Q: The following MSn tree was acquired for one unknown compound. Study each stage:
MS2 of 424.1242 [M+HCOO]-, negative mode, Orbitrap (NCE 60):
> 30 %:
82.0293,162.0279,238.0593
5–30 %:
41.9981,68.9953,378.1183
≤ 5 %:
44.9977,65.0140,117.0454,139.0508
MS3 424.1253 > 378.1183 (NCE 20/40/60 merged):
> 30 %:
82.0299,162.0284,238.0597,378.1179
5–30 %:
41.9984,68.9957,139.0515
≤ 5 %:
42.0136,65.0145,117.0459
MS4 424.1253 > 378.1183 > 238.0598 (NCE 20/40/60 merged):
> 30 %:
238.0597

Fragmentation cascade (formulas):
C18H17F3N5O4- -(CH2O2)-> C17H15F3N5O2- -(C6H8N2O2)-> C11H7F3N3-
{"formula": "C17H16F3N5O2", "name": "N-[(5-oxopyrrolidin-3-yl)methyl]-3-{[4-(trifluoromethyl)pyrimidin-2-yl]amino}benzamide", "smiles": "O=C1CC(CNC(=O)c2cccc(Nc3nccc(C(F)(F)F)n3)c2)CN1"}
